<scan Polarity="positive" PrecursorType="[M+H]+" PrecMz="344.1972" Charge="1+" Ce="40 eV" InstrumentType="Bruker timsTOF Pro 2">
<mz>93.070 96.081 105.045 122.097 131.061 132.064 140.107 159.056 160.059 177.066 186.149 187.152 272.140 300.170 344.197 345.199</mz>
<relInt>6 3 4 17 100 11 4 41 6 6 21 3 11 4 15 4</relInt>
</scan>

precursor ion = C19H26N3O3+
formula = C19H25N3O3
groups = amide, alcohol, pyridine, piperidine, imidazole
smiles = CCOC1CC(O)C12CCN(C(=O)Cc1cn3ccccc3n1)CC2
